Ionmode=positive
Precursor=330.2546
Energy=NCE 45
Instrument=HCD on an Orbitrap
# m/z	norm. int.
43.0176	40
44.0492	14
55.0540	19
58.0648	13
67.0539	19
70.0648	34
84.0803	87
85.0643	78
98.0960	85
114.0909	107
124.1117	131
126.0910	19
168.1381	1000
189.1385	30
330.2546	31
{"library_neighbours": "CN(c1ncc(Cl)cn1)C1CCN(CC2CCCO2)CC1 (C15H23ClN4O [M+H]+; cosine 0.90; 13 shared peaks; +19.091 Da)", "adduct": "[M+H]+", "formula": "C20H31N3O", "diagnostic_ions": "84.0803 = tetrahydropyridinium (piperidine type)", "smiles": "c1ccc(N2CCN(C3CCN(CC4CCCO4)CC3)CC2)cc1"}
